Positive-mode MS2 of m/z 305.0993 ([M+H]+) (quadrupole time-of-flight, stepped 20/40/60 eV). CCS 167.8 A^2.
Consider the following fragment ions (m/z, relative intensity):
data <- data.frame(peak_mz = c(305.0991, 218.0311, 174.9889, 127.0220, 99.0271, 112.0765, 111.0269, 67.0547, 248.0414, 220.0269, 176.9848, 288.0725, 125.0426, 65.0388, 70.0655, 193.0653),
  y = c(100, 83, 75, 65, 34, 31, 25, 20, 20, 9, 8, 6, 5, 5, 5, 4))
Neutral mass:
304.0915
What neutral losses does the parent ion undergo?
C4H9NO (morpholine) to 218.0311
Which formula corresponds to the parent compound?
C12H20N2O3S2
Structural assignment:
Cc1cc(S(=O)(=O)N2CCOC(C(C)N)C2)sc1C
